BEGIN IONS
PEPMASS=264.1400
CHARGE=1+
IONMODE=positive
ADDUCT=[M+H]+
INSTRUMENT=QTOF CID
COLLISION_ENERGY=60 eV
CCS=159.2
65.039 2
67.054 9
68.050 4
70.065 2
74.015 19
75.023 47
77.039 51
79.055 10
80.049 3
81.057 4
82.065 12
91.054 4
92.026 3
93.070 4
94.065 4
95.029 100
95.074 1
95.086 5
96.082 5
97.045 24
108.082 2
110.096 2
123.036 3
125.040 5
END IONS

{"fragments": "95.029 C6H4F+; 77.039 C6H5+; 75.023 C6H3+", "formula": "C15H18FNO2", "rdbe": "7", "smiles": "O=C(COc1ccccc1F)NC(C1CC1)C1CC1"}
